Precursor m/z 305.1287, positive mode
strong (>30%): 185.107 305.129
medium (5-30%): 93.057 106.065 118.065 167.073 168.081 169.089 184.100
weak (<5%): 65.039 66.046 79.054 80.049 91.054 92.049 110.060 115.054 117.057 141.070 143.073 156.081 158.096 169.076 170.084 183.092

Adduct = [M+H]+
Neutral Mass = 304.1212
Formula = C19H16N2O2
Fragments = 185.107 C12H13N2+; 169.089 C12H11N+; 168.081 C12H10N+; 106.065 C7H8N+; 93.057 C6H7N+
Smiles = C(c1ccncc1)c1ccc(NC(=O)c2ccccc2O)cc1
Name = 2-hydroxy-N-[4-(pyridin-4-ylmethyl)phenyl]benzamide
Instrument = Orbitrap ID-X, MSn scans merged into one pseudo-MS2
Collision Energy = NCE 20/30/40/60 merged
